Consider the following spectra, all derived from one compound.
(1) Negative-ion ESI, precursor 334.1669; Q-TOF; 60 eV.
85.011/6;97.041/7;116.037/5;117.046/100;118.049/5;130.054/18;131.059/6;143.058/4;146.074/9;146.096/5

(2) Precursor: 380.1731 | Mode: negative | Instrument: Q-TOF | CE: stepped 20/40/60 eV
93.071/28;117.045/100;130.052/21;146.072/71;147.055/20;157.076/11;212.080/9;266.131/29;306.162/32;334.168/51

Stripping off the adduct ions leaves 335.1742 from 334.1669 as [M-H]-; 335.1749 from 380.1731 as [M+HCOO]-.
Composition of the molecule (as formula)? C19H21N5O. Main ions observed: from the [M-H]- precursor, 146.074 C8H8N3-; 130.054 C8H6N2-; 117.046 C7H5N2-; 116.037 C7H4N2-; 97.041 C4H5N2O-. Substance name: 3-[3-(but-3-yn-1-yl)-3H-diazirin-3-yl]-N-[(1-cyclopropyl-1H-1,3-benzodiazol-2-yl)methyl]propanamide. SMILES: C#CCCC1(CCC(=O)NCc2nc3ccccc3n2C2CC2)N=N1.
